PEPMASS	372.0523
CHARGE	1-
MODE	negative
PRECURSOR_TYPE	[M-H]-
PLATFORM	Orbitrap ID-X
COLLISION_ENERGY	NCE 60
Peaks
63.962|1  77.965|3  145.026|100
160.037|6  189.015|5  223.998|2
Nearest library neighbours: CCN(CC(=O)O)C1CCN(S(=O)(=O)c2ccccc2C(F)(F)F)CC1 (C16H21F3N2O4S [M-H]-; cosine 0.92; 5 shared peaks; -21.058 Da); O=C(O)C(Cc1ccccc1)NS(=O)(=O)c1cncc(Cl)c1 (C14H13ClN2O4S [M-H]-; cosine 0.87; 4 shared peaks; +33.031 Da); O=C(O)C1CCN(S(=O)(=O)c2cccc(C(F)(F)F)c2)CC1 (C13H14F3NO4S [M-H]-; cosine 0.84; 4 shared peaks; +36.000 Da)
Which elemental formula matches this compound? C16H14F3NO4S
Resolved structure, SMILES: O=C(O)C(Cc1ccccc1)NS(=O)(=O)c1ccccc1C(F)(F)F
